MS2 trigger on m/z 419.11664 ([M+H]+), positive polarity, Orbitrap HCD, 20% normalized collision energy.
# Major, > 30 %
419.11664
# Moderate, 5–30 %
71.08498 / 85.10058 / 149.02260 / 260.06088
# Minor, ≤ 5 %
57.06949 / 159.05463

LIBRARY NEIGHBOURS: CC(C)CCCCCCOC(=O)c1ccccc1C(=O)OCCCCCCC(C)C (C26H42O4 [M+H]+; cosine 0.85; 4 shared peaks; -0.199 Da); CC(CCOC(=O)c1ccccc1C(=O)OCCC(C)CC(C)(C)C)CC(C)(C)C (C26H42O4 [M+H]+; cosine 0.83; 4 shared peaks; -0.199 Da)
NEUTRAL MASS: 418.1100
CANDIDATE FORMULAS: C22H18N4O3S (-1.4 ppm), C18H21ClF2N2O5 (-3.2 ppm), C15H24F2O9S (-3.7 ppm); 119 CHNOPSFCl formulas within 5 ppm
FORMULA: C22H18N4O3S
NAME: N-{4-[(5-PHENYL-1,3,4-OXADIAZOL-2-YL)METHOXY]PHENYL}-2-(PYRIDIN-4-YLSULFANYL)ACETAMIDE
SMILES: O=C(CSc1ccncc1)Nc1ccc(OCc2nnc(-c3ccccc3)o2)cc1
